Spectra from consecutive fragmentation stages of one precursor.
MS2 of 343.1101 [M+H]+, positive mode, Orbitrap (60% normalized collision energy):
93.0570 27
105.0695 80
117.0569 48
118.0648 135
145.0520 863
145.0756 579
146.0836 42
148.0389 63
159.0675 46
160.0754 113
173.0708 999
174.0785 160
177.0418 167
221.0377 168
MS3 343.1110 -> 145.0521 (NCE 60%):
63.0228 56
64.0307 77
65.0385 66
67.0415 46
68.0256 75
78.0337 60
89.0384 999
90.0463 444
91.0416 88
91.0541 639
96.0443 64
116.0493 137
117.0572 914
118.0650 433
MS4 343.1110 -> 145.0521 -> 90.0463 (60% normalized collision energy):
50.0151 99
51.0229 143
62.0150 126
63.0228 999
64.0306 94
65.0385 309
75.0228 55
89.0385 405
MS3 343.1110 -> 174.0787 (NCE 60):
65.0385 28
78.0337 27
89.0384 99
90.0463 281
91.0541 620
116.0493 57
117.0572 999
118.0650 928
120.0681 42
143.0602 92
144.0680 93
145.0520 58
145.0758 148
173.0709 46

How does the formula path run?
C18H19N2O3S+ -(C9H12NO2S)-> C9H7NO+ -(C2HNO)-> C7H6+
C18H19N2O3S+ -(C8H9O2S)-> C10H10N2O+
1. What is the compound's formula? C18H18N2O3S
2. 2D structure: Cc1cccc(CS(=O)(=O)NCc2ccc(-c3ccco3)nc2)c1
